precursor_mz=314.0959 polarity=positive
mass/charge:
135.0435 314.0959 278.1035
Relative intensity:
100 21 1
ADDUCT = [M+H]+
FORMULA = C16H15N3O2S
FRAGMENTS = 135.0435 C8H7O2+
SMILES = Cc1sc2ncnc(NCc3ccc4c(c3)OCO4)c2c1C
INSTRUMENT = Orbitrap ID-X
COLLISION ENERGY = NCE 30%
